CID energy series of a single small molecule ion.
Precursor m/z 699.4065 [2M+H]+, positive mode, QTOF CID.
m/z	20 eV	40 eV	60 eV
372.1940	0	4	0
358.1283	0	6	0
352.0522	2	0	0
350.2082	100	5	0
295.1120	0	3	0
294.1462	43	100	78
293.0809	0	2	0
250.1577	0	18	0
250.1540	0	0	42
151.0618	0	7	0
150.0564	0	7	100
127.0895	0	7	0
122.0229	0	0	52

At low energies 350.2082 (C18H28N3O4+) dominates the spectrum; 150.0564 (C8H8NO2+) does so at high energies.
Q: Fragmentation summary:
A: 350.2082 C18H28N3O4+, 294.1462 C14H20N3O4+, 250.1540 C13H20N3O2+, 150.0564 C8H8NO2+, 122.0229 C6H4NO2+
Q: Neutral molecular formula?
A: C18H27N3O4
Q: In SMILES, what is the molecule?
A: CCOc1ccc(C(=O)N2CC(C)C(NC(=O)OC(C)(C)C)C2)cn1
Q: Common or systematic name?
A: tert-butyl N-[1-(6-ethoxypyridine-3-carbonyl)-4-methylpyrrolidin-3-yl]carbamate
